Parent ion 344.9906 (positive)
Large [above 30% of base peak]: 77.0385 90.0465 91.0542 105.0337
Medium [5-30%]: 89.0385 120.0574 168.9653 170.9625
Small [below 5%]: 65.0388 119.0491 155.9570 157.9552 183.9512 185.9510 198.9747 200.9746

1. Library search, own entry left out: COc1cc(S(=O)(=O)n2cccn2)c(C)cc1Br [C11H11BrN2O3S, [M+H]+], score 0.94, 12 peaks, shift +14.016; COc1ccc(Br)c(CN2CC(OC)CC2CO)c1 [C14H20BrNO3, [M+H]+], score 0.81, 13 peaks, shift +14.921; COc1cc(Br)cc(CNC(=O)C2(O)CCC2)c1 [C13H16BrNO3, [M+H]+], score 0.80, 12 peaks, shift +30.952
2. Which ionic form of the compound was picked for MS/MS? [M+H]+
3. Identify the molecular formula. C12H13BrN2O3S
4. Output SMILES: COc1cc(S(=O)(=O)n2ccc(C)n2)c(C)cc1Br
5. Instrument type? Bruker timsTOF Pro 2
6. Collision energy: 60 eV
7. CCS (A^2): 166.6
